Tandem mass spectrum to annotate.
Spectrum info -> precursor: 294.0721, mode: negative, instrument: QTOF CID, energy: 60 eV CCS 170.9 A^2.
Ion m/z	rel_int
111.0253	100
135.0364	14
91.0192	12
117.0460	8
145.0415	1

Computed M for [M-H]-: 294.0721 + 1.0073 = 295.0794
formula_candidates=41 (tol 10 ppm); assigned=C13H14FN3O2S; error=+1.0 ppm; rdbe=8
Diagnostic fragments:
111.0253 C6H4FO-, loss of C7H9N3OS
91.0192 C6H3O-, loss of C7H10FN3OS
Which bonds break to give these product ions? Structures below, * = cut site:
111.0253 *Oc1ccccc1F
91.0192 *Oc1ccccc1*
Solution: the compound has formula C13H14FN3O2S and SMILES CC(C)c1nnc(NC(=O)COc2ccccc2F)s1.
